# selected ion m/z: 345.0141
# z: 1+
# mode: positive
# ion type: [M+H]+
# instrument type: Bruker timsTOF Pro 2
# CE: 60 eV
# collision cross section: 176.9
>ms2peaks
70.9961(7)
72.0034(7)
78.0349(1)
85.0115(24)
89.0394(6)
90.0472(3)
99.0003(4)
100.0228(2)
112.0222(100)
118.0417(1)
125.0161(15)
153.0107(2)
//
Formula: C13H13ClN2O3S2
Smiles: Cc1cnc(CNS(=O)(=O)c2cc(Cl)cc3c2OCC3)s1
